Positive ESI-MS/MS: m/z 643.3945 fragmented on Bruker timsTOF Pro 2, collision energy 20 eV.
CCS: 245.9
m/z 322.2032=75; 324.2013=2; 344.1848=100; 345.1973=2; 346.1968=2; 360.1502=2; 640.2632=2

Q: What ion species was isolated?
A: [2M+H]+
Q: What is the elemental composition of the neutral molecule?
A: C18H27NO4
Q: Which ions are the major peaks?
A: 322.2032 C18H28NO4+
